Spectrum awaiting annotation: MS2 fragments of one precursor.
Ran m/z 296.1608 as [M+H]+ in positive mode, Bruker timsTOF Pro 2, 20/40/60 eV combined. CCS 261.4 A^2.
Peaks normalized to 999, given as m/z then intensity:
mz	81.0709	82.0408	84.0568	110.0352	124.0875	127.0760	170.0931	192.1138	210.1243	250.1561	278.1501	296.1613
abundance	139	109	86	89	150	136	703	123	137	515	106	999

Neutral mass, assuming [M+H]+: 296.1608 - 1.0073 = 295.1535 Da.
Mass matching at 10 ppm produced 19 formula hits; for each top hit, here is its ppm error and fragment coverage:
C14H21N3O4 +1.1 ppm, 100%
C12H26NO5P -4.5 ppm, 100%
C8H22N7O3P +4.6 ppm, 96%
C12H18FN7O -7.3 ppm, 100%
Coverage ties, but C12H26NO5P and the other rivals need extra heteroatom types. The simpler C14H21N3O4 is right (+1.1 ppm; RDBE 6).
Breaking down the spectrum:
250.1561 C13H20N3O2+, loss of formic acid (or H2O + CO) (CH2O2)
210.1243 C10H16N3O2+, loss of C4H6O2
192.1138 C10H14N3O+, loss of C4H8O3
170.0931 C7H12N3O2+, loss of C7H10O2
127.0760 C7H11O2+, loss of C7H11N3O2
124.0875 C6H10N3+, loss of C8H12O4
81.0709 C6H9+, loss of C8H13N3O4
Spectrum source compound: CC1CC(C(=O)Nc2cnn(C(C)(C)C(=O)O)c2)CCO1, C14H21N3O4.
